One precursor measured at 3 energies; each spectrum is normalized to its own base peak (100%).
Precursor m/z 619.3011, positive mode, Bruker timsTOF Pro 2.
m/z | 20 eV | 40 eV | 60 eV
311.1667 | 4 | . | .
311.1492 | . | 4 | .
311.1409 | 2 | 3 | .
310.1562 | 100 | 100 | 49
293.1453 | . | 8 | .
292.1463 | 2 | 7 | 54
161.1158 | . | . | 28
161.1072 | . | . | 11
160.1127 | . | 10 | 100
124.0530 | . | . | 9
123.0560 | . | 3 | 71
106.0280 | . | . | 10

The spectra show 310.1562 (C18H20N3O2+) as the strongest signal at low energy, with 160.1127 (C11H14N+) taking its place at high energy.
ADDUCT: [2M+H]+
FORMULA: C18H19N3O2
SMILES: C1CCN(c2ccc(C)cc2)C(=O)C1NC(=O)c1ccncc1
